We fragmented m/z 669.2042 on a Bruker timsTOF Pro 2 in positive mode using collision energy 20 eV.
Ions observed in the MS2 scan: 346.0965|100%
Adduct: [2M+Na]+
Formula: C18H14FN3O2
Fragments: 346.0965 C18H14FN3NaO2+
